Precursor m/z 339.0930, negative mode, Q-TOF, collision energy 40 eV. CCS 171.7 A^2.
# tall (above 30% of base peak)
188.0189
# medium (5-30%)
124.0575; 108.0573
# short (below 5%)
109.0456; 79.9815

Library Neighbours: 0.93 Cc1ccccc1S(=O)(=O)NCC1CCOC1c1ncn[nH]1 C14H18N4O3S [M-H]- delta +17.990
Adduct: [M-H]-
Formula: C14H17FN4O3S
Precursor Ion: C14H16FN4O3S-
Smiles: Cc1ccc(F)cc1S(=O)(=O)NCC1CCOC1c1ncn[nH]1
Name: 5-fluoro-2-methyl-N-{[(2S,3S)-2-(1H-1,2,4-triazol-5-yl)oxolan-3-yl]methyl}benzene-1-sulfonamide
